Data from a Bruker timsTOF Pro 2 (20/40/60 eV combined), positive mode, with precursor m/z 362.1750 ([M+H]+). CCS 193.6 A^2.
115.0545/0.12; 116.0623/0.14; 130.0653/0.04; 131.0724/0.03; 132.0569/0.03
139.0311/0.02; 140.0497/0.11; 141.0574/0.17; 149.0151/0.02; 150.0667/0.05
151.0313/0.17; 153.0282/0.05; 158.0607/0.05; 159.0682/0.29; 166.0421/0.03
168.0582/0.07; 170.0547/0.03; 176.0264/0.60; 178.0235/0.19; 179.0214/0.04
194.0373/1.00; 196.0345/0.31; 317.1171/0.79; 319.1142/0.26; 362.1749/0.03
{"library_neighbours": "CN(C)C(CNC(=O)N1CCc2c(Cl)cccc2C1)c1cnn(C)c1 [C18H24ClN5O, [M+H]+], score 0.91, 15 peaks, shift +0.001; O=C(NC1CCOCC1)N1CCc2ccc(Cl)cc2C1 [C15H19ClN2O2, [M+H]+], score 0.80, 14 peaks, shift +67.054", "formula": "C18H24ClN5O", "fragments": "317.1171 C16H18ClN4O+, 194.0373 C10H9ClNO+, 176.0264 C10H7ClN+, 151.0313 C9H8Cl+, 141.0574 C10H7N+", "smiles": "CN(C)C(CNC(=O)N1CCc2ccc(Cl)cc2C1)c1cnn(C)c1"}
